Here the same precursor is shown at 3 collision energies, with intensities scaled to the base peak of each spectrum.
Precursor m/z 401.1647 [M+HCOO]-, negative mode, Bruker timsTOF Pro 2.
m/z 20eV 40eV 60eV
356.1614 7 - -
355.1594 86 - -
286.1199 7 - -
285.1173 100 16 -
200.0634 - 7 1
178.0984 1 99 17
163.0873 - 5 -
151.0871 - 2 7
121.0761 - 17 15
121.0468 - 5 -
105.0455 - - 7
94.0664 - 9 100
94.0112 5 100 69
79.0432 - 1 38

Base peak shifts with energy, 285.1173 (C12H15F2N4O2-) first, then 94.0664 (C6H8N-) at the top of the ramp.
Which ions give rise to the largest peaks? 355.1594 C16H21F2N4O3-, 285.1173 C12H15F2N4O2-, 178.0984 C9H12N3O-, 121.0761 C7H9N2-, 94.0664 C6H8N-, 94.0112 C2H2F2NO-. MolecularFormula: C16H22F2N4O3. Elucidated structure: CNC(=O)C1CN(C(=O)C(F)(F)C2(O)CCC2)CC1c1cnn(C)c1.
